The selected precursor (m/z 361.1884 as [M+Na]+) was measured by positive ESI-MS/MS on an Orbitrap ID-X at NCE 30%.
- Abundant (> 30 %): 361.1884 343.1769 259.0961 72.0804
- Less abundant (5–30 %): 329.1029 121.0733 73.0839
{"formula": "C21H26N2O2", "class": "Benzenoids > Benzene and substituted derivatives > Diphenylmethanes", "groups": "amide; alcohol; benzene ring; piperidine", "smiles": "Cc1cccc(C(O)(C(=O)NN2CCCCC2)c2cccc(C)c2)c1"}
